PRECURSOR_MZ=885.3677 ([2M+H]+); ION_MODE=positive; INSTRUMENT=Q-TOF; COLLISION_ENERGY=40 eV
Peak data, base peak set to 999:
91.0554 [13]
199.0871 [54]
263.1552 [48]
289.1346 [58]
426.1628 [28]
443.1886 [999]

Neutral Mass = 442.1805
Precursor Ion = C52H47F2N8O4+
Fragments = 199.0871 C12H11N2O+
Formula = C26H23FN4O2
Rdbe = 17
Groups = amide, benzene ring, pyrazole, aryl fluoride
Smiles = Cc1ccc(-c2nn(Cc3ccccc3)cc2C(=O)Nc2ccc(F)c(C(N)=O)c2)cc1C
Name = 1-benzyl-N-(3-carbamoyl-4-fluorophenyl)-3-(3,4-dimethylphenyl)-1H-pyrazole-4-carboxamide
